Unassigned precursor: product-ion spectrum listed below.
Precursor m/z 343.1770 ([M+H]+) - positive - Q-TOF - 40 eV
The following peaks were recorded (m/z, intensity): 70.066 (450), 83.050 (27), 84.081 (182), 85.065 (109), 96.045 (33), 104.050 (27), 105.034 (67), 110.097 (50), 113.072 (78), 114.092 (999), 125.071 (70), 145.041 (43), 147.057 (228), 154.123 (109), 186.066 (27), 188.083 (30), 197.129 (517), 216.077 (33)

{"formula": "C18H22N4O3", "smiles": "O=C(NCC1CCN1C1CCOCC1)c1nnc(-c2ccccc2)o1"}
